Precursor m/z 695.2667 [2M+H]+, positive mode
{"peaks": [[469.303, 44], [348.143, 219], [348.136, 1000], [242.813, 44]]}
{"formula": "C17H21N3O3S", "instrument": "Bruker timsTOF Pro 2", "collision_energy": "20 eV", "ccs": "237.0"}
